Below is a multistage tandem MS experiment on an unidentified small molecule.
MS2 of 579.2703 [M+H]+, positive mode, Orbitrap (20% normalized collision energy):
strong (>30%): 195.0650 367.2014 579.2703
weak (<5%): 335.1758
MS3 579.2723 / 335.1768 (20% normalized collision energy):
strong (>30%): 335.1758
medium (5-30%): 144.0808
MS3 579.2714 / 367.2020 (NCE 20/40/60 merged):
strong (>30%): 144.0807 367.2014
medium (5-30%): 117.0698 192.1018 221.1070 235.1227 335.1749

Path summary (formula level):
C32H39N2O8+, minus C11H16O6 gives C21H23N2O2+
C32H39N2O8+, minus C10H12O5 gives C22H27N2O3+
{"formula": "C32H38N2O8", "smiles": "COC(=O)C1C2CC3c4[nH]c5ccccc5c4CCN3CC2CC(OC(=O)c2cc(OC)c(OC)c(OC)c2)C1OC", "name": "Deserpidine", "main_family": "Apocynaceae"}
